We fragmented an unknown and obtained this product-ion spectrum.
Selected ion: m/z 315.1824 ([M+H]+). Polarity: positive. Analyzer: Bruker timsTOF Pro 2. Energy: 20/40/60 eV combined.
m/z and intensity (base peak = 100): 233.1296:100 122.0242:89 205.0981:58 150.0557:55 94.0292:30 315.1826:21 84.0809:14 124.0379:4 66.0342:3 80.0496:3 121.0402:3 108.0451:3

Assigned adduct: [M+H]+. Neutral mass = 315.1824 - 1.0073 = 314.1751 Da.
Q: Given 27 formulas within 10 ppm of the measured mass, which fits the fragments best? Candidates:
C17H22N4O2 +2.7 ppm, 100%
C12H23ClN8 +5.4 ppm, 100%
C10H19FN10O +7.6 ppm, 100%
NOTE: C17H22N4O2 and C12H23ClN8 tie on coverage -> reporting C17H22N4O2 (+2.7 ppm, RDBE 9)
Interpretation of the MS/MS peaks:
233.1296 C13H17N2O2+, loss of C4H6N2
205.0981 C11H13N2O2+, loss of C6H10N2
150.0557 C8H8NO2+, loss of C9H15N3
122.0242 C6H4NO2+, loss of C11H19N3
94.0292 C5H4NO+, loss of C12H19N3O
Observed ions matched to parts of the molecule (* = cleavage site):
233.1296 *CC1CCCN1C(=O)c1cccnc1OCC
150.0557 *C(=O)c1cccnc1OCC
122.0242 *Oc1ncccc1C(*)=O
94.0292 *Oc1ncccc1*
Verdict: c1ccnc(OCC)c1C(=O)N1CCCC1Cn1cc(C)cn1 (formula C17H22N4O2).
